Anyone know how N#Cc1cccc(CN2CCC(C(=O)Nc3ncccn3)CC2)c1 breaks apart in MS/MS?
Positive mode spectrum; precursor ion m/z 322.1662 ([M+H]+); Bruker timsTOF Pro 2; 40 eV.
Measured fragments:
82.0661 (8), 89.0393 (3), 96.0561 (11), 110.0607 (3), 116.0501 (100), 199.1237 (27), 209.1080 (4), 227.1185 (47)
